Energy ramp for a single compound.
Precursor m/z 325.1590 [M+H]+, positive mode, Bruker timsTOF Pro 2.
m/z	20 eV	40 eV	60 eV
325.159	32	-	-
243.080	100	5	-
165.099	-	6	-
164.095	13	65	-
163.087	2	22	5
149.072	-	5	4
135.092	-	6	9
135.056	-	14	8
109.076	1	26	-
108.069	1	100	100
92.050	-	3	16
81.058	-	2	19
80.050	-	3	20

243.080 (C10H15N2O3S+) rules the low-energy spectrum, and 108.069 (C6H8N2+) rules the high-energy one.
Suggest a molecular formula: C16H24N2O3S. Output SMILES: Cc1ccn(C(=O)C(C)S(C)(=O)=O)c(=NC2CCCCC2)c1. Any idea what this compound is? 1-[2-(cyclohexylimino)-4-methyl-1,2-dihydropyridin-1-yl]-2-methanesulfonylpropan-1-one.
